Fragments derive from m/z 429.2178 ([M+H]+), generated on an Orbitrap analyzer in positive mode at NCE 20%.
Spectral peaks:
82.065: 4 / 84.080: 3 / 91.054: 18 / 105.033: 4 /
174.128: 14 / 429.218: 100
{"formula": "C27H28N2O3", "smiles": "O=C(COc1ccc(C(=O)c2ccccc2)cc1)NC1CCN(Cc2ccccc2)CC1", "name": "AdipoRon"}
